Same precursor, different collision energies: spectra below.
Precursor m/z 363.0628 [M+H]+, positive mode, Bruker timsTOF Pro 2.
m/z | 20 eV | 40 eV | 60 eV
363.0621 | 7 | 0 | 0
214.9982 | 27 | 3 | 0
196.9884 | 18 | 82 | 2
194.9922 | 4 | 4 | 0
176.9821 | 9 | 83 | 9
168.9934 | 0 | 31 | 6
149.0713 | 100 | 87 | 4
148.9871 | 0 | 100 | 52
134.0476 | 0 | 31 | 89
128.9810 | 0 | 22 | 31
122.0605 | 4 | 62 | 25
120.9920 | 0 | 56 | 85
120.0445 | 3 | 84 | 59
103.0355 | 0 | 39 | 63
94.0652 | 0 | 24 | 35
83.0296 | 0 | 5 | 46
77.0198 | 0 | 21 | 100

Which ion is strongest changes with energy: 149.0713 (C8H9N2O+) at the low end, 77.0198 (C3H3F2+) at the high end.
Q: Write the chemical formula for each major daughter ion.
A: 149.0713 C8H9N2O+, 134.0476 C7H6N2O+, 103.0355 C5H5F2+, 77.0198 C3H3F2+
Q: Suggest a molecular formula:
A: C14H13F3N2O4S
Q: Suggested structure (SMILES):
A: COc1ccccc1-c1noc(C2CS(=O)(=O)CC2C(F)(F)F)n1
Q: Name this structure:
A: 3-[3-(2-methoxyphenyl)-1,2,4-oxadiazol-5-yl]-4-(trifluoromethyl)-1lambda6-thiolane-1,1-dione
